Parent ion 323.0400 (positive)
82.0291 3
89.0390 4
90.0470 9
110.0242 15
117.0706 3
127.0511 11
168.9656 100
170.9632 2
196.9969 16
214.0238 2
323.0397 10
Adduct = [M+H]+
Formula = C14H15BrN2O2
Precursor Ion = C14H16BrN2O2+
Fragments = 196.9969 C9H10Br+, 168.9656 C7H6Br+, 127.0511 C5H7N2O2+, 110.0242 C5H4NO2+, 90.0470 C7H6+
Name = N-[1-(2-bromophenyl)propan-2-yl]-2-(1,2-oxazol-3-yl)acetamide
Smiles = CC(Cc1ccccc1Br)NC(=O)Cc1ccon1
Instrument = Bruker timsTOF Pro 2
Collision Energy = 20/40/60 eV combined
Ccs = 159.1
